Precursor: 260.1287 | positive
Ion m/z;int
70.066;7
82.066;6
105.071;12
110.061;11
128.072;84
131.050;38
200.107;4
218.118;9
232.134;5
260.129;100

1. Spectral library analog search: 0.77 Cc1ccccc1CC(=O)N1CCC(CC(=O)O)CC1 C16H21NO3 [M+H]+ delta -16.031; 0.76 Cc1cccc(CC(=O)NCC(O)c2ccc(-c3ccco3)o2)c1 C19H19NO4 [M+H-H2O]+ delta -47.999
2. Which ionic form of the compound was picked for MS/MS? [M+H-CH3OH]+
3. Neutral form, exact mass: 291.1471
4. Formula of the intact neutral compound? C16H21NO4
5. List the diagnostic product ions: 70.066 = pyrrolinium (proline/pyrrolidine immonium)
6. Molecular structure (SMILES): COCc1cccc(CC(=O)N2CCCC2CC(=O)O)c1
7. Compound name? 2-(1-{2-[3-(methoxymethyl)phenyl]acetyl}pyrrolidin-2-yl)acetic acid
8. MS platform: Bruker timsTOF Pro 2
9. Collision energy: 20 eV
10. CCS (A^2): 150.5
